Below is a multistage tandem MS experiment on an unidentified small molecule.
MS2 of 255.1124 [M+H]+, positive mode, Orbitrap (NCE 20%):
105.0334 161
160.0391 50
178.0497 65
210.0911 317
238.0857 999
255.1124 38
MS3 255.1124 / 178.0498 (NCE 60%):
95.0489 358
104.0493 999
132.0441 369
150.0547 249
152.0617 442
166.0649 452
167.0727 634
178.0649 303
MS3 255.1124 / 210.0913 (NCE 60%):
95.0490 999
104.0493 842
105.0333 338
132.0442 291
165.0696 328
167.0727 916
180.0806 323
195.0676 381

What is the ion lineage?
C15H15N2O2+, minus CH3NO gives C14H12NO+
1. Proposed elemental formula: C15H14N2O2
2. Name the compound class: Benzenoids > Benzene and substituted derivatives > Benzophenones
3. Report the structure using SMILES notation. NC(=O)Cc1cccc(C(=O)c2ccccc2)c1N
4. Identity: Nepafenac
